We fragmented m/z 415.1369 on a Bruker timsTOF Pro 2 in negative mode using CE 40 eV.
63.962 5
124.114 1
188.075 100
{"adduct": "[M+HCOO]-", "neutral_mass": "370.1385", "candidate_formulas": "C17H26N2O3S2 (+0.6 ppm), C18H19FN6S (+3.0 ppm), C12H21F3N6O2S (-3.2 ppm), C9H23Cl2F3N8 (+3.3 ppm), C12H24FN4O6P (-8.2 ppm); 96 CHNOPSFCl formulas within 10 ppm", "formula": "C17H26N2O3S2", "fragments": "188.075 C8H14NO2S-, 63.962 O2S-", "groups": "sulfone, urea, thiophene", "smiles": "N1(C(=O)NCC(C)(C)c2cccs2)CCC2(CCC2)S(=O)(=O)CC1", "name": "N-[2-methyl-2-(thiophen-2-yl)propyl]-5,5-dioxo-5lambda6-thia-8-azaspiro[3.6]decane-8-carboxamide"}
